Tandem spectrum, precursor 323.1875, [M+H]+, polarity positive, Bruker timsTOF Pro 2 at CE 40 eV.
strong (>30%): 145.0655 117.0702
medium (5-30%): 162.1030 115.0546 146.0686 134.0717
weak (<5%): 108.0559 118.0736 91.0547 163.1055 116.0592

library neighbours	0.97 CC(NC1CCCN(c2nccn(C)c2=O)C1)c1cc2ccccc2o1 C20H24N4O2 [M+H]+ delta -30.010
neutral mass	322.1794
formula	C19H22N4O
fragments	162.1030 C9H12N3+, 145.0655 C10H9O+, 134.0717 C7H8N3+, 117.0702 C9H9+, 115.0546 C9H7+, 108.0559 C5H6N3+, 91.0547 C7H7+
diagnostic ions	91.0547 = benzyl/tropylium
rdbe	11
smiles	n1cccnc1N1CCCC(NC(=O)c2cccc3c2CCC3)C1
